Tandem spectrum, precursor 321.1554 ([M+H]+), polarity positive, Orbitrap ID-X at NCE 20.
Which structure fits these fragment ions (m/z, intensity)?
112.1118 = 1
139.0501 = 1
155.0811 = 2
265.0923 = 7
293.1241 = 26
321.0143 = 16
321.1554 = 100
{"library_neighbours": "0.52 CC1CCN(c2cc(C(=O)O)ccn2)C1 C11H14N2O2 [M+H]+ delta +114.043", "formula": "C15H20N4O4", "groups": "ester; pyrazole; pyrimidine", "smiles": "CCOC(=O)c1cnn(-c2nc(OCC)cc(OCC)n2)c1C"}
